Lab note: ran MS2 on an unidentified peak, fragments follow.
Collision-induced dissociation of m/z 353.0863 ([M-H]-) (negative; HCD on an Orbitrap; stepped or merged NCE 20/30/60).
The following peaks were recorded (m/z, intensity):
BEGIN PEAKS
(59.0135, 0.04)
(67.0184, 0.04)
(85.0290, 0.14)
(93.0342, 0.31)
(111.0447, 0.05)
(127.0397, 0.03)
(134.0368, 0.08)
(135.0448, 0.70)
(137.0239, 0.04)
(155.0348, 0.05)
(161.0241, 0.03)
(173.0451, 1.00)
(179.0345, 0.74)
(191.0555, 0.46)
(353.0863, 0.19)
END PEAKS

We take [M-H]-, so the intact neutral weighs 353.0863 + 1.0073 = 354.0936 Da.
Note: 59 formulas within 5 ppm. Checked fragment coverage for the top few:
C17H19FO5S -0.4 ppm, 88%
C10H19N4O8P -1.3 ppm, 99%
C14H17F3O7 +2.7 ppm, 99%
C12H14N6O7 +3.3 ppm, 100%
C16H18O9 -4.3 ppm, 100%
Fragment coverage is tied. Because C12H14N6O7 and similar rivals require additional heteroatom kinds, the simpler C16H18O9 is chosen (-4.3 ppm; RDBE 8).
Main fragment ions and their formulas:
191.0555 C7H11O6-, loss of a caffeoyl unit (C9H6O3); quinate
179.0345 C9H7O4-, loss of C7H10O5; caffeate
173.0451 C7H9O5-, loss of C9H8O4
135.0448 C8H7O2-, loss of C8H10O7
93.0342 C6H5O-, loss of C10H12O8
Natural-product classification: Shikimates and Phenylpropanoids; Phenylpropanoids (C6-C3)
The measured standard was Cryptochlorogenic acid (C16H18O9), SMILES O=C(C=Cc1ccc(O)c(O)c1)OC1C(O)CC(O)(C(=O)O)CC1O.
